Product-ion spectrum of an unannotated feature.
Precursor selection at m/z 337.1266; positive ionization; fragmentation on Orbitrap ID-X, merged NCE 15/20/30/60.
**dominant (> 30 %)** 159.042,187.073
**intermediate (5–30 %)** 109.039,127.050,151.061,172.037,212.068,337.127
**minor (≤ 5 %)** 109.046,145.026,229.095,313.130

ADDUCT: [M+H]+
FORMULA: C16H15F3N4O
GROUPS: benzene ring; pyrazole; trifluoromethyl
SMILES: Cc1cc(-c2nc(C(C)(C)c3cccc(C(F)(F)F)c3)no2)n[nH]1
NAME: 5-(5-methyl-1H-pyrazol-3-yl)-3-{2-[3-(trifluoromethyl)phenyl]propan-2-yl}-1,2,4-oxadiazole
